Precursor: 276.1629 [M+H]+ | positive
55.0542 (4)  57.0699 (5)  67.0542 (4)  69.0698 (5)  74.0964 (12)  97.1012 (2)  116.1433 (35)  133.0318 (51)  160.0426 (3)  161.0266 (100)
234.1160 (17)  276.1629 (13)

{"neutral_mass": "275.1555", "candidate_formulas": "C13H25NO3S (+0.4 ppm), C11H19F2N5O (-0.5 ppm), C14H18FN5 (+3.6 ppm), C8H20F3N5O2 (-4.7 ppm); 5 CHNOPSFCl formulas within 5 ppm", "formula": "C13H25NO3S", "smiles": "CC(C)CN(C(=O)C1CCS(=O)(=O)CC1)C(C)C", "name": "N-(2-methylpropyl)-1,1-dioxo-N-(propan-2-yl)-1lambda6-thiane-4-carboxamide", "instrument": "Orbitrap ID-X", "collision_energy": "NCE 30%"}
